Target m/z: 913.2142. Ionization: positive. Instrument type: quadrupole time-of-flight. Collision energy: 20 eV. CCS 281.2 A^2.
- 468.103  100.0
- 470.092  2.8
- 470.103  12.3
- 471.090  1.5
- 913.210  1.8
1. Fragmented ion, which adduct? [2M+Na]+
2. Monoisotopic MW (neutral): 445.1130
3. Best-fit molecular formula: C21H23N3O4S2
4. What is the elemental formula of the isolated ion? C42H46N6NaO8S4+
